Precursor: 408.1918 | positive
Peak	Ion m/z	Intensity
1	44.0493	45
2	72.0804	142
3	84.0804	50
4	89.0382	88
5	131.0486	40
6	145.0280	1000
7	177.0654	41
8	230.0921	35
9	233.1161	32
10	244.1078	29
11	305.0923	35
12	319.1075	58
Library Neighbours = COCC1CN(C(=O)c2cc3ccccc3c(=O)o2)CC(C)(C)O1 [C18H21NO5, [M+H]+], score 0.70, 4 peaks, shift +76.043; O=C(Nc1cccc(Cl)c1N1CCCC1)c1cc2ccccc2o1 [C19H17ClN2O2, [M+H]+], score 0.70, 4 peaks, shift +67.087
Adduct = [M+H]+
Candidate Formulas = C23H25N3O4 (0.0 ppm), C23H31ClFNS (-1.1 ppm), C15H29N5O6S (+1.6 ppm), C24H26FN3S (+3.4 ppm); 52 CHNOPSFCl formulas within 5 ppm
Formula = C23H25N3O4
Fragments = 145.0280 C9H5O2+, 89.0382 C7H5+, 72.0804 C4H10N+
Smiles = CCN1CCN(c2ccc(C(=O)OC)cc2NC(=O)c2cc3ccccc3o2)CC1
Instrument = Orbitrap ID-X
Collision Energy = NCE 60%
